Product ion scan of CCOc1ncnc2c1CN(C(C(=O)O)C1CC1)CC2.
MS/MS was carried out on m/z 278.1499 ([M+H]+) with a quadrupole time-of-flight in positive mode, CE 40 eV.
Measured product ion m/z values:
- 204.1141 | 0.03
- 180.1132 | 0.03
- 151.0872 | 0.25
- 137.0713 | 0.02
- 128.0713 | 0.02
- 123.0557 | 1.00
- 110.0606 | 0.03
- 100.0759 | 0.02
- 99.0445 | 0.04
- 96.0446 | 0.12
- 95.0607 | 0.03
- 82.0655 | 0.04
- 81.0335 | 0.03
- 68.0501 | 0.03
CCS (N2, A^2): 164.8
